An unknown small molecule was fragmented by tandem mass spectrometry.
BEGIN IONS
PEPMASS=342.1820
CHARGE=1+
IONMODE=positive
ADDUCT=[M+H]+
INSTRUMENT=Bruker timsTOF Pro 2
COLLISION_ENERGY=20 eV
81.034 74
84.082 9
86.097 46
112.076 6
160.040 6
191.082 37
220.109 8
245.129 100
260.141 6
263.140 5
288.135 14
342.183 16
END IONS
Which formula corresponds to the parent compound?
C19H23N3O3
Canonical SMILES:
CN(C(=O)NCc1cccc(C(=O)NCc2ccco2)c1)C1CCC1
